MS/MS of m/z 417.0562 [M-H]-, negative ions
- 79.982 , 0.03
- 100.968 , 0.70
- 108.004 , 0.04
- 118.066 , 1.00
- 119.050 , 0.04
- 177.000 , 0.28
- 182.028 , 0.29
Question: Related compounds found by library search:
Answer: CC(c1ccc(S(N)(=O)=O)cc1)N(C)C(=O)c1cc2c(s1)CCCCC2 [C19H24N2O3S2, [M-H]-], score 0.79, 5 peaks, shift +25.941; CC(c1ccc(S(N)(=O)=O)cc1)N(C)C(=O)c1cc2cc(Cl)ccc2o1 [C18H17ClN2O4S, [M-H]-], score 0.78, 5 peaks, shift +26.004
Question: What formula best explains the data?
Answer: C17H17F3N2O3S2
Question: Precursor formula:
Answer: C17H16F3N2O3S2-
Question: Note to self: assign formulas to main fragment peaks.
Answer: 182.028 C8H8NO2S-, 119.050 C8H7O-, 118.066 C8H8N-, 108.004 C6H4S-, 100.968 CF3S-, 79.982 H2NO2S-
Question: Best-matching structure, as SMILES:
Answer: CC(c1ccc(S(N)(=O)=O)cc1)N(C)C(=O)c1ccc(SC(F)(F)F)cc1
Question: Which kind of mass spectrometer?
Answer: Bruker timsTOF Pro 2
Question: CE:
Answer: 60 eV
Question: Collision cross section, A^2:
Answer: 204.4
